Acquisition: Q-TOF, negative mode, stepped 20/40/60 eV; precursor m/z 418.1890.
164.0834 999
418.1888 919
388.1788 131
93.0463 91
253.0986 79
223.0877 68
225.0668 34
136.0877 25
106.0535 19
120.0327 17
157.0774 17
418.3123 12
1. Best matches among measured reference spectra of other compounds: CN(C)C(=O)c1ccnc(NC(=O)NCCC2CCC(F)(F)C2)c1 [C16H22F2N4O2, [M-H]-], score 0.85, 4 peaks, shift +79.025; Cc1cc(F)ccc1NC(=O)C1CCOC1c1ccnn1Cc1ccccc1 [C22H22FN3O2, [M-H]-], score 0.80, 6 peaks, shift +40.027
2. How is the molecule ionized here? [M-H]-
3. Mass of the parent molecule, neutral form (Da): 419.1957
4. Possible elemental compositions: C23H25N5O3 (+1.3 ppm), C17H32F3NO5S (+2.3 ppm), C14H30N9O2PS (-4.3 ppm), C18H31F2N5S2 (-6.2 ppm); 109 CHNOPSFCl formulas within 10 ppm
5. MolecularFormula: C23H25N5O3
6. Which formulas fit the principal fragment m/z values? 388.1788 C22H22N5O2-; 253.0986 C15H13N2O2-; 225.0668 C13H9N2O2-; 223.0877 C14H11N2O-; 164.0834 C8H10N3O-; 93.0463 C5H5N2-
7. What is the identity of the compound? 2-[(2S,3S)-2-(1-benzyl-1H-pyrazol-5-yl)oxolane-3-amido]-N,N-dimethylpyridine-4-carboxamide
8. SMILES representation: CN(C)C(=O)c1ccnc(NC(=O)C2CCOC2c2ccnn2Cc2ccccc2)c1
